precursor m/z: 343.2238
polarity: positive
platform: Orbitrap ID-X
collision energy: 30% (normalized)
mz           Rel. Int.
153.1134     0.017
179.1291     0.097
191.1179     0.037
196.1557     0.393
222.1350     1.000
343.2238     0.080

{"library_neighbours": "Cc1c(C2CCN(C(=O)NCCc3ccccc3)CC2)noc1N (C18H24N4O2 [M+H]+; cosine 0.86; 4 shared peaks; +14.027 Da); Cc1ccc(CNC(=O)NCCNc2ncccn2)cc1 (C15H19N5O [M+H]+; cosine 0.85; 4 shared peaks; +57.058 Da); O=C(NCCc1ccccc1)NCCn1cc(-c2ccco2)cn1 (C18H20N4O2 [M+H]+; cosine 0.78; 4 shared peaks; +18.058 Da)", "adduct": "[M+H]+", "candidate_formulas": "C18H26N6O (-0.8 ppm), C17H30N2O5 (+3.1 ppm), C17H30F4O2 (-4.9 ppm); 12 CHNOPSFCl formulas within 5 ppm", "formula": "C18H26N6O", "precursor_ion": "C18H27N6O+", "smiles": "Cc1cc(N(C)C)nc(NCCNC(=O)Nc2ccc(C)c(C)c2)n1"}
